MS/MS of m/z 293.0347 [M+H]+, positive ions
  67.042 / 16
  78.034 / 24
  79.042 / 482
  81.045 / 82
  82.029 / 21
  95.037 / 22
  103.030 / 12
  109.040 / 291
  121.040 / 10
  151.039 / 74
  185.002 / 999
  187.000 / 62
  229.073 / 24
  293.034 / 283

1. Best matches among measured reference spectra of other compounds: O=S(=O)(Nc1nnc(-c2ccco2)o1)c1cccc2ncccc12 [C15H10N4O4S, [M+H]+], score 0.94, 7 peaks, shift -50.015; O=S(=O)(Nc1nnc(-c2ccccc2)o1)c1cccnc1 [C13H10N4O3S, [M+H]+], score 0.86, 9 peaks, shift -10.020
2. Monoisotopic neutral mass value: 292.0266
3. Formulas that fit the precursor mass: C6H11F3N4O2S2 (-0.4 ppm), C11H8N4O4S (+2.7 ppm), C9H10F2N4OS2 (+3.5 ppm), C13H9ClN2O4 (+8.0 ppm), C11H11ClF2N2OS (+8.8 ppm); 67 CHNOPSFCl formulas within 10 ppm
4. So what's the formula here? C11H8N4O4S
5. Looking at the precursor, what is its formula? C11H9N4O4S+
6. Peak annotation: 109.040 C5H5N2O+, 79.042 C5H5N+
7. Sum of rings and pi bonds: 10
8. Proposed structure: O=S(=O)(Nc1nnc(-c2ccco2)o1)c1cccnc1
9. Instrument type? Bruker timsTOF Pro 2
10. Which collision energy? stepped 20/40/60 eV
11. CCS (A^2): 168.7
